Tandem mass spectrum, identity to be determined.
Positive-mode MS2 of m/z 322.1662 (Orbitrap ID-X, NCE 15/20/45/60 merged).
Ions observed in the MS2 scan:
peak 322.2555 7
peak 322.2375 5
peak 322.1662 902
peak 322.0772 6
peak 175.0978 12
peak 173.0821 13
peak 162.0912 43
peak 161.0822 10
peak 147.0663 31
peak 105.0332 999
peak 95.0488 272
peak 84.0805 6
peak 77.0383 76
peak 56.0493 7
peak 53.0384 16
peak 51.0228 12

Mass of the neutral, [M+H]+ basis: 322.1662 - 1.0073 = 321.1589 Da
Candidates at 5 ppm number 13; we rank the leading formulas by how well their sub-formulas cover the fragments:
C18H19N5O -0.1 ppm, 100%
C15H20FN5O2 -3.7 ppm, 100%
C17H23NO5 +4.1 ppm, 96%
C10H23N7O3S +1.9 ppm, 26%
C15H25F2NO2S +4.7 ppm, 26%
Fragment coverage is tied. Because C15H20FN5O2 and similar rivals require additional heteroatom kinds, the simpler C18H19N5O is chosen (-0.1 ppm; RDBE 12).
The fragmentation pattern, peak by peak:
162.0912 C10H12NO+, loss of C8H8N4
147.0663 C7H7N4+, loss of C11H13NO
105.0332 C7H5O+, loss of C11H15N5; benzoyl
95.0488 C6H7O+, loss of C12H13N5
77.0383 C6H5+, loss of C12H15N5O; phenyl
The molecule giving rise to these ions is O=C(c1ccccc1)N1CCCN(c2ncnc3[nH]ccc23)CC1 (C18H19N5O).
